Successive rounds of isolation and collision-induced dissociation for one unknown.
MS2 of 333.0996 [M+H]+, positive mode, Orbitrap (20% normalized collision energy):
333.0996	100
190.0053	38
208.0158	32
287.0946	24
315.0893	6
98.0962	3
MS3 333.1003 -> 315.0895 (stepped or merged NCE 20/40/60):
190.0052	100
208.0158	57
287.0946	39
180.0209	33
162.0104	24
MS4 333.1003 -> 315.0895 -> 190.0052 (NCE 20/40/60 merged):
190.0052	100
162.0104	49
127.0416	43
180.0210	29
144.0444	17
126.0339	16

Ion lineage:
C17H18ClN2O3+ -(H2O)-> C17H16ClN2O2+ -(C7H11NO)-> C10H5ClNO+
Formula: C17H17ClN2O3
Smiles: CC1(C(=O)O)CCCN(C(=O)c2ccc(Cl)c3cccnc23)C1
